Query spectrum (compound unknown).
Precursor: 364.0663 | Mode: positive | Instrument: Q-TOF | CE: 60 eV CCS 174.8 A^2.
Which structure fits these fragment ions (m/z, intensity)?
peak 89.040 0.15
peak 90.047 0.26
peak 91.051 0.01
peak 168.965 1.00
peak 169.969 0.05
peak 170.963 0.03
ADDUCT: [M+H]+
FORMULA: C16H18BrN3O2
SMILES: CCCn1nc(C(=O)N(C)Cc2ccccc2Br)ccc1=O
NAME: N-[(2-bromophenyl)methyl]-N-methyl-6-oxo-1-propyl-1,6-dihydropyridazine-3-carboxamide
